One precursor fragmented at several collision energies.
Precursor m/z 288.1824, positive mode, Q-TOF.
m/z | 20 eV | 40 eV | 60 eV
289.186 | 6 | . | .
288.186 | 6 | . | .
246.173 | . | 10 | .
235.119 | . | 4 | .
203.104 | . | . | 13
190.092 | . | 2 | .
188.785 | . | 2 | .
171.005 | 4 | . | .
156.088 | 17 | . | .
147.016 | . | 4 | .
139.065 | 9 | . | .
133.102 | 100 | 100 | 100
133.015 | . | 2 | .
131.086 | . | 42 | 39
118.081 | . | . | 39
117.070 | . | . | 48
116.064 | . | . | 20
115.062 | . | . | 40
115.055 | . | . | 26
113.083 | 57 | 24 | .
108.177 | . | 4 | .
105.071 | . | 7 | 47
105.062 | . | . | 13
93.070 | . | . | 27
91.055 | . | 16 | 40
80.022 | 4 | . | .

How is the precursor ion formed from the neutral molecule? [M+H]+. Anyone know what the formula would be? C15H21N5O. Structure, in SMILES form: Cc1cccc(C(C)NC(=O)N(C)Cc2nnc[nH]2)c1C.
